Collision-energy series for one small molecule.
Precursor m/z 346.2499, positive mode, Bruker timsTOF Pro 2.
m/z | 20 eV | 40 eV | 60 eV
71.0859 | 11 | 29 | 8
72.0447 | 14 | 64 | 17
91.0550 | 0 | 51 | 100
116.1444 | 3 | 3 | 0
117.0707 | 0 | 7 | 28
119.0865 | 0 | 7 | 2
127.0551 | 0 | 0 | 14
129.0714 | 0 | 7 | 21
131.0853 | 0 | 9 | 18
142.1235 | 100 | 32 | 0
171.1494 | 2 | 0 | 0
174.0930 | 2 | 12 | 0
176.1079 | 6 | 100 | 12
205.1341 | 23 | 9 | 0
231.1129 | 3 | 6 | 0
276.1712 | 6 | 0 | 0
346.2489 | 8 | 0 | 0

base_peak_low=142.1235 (C8H16NO+); base_peak_high=91.0550 (C7H7+)
Adduct	[M+H]+
Fragments	205.1341 C12H17N2O+; 176.1079 C11H14NO+; 174.0930 C11H12NO+; 142.1235 C8H16NO+; 131.0853 C10H11+; 129.0714 C10H9+; 127.0551 C10H7+; 117.0707 C9H9+
Formula	C20H31N3O2
Name	3-ethyl-1-{[(2R,3S)-1-methyl-5-oxo-2-phenylpyrrolidin-3-yl]methyl}-3-(pentan-3-yl)urea
Smiles	CCC(CC)N(CC)C(=O)NCC1CC(=O)N(C)C1c1ccccc1
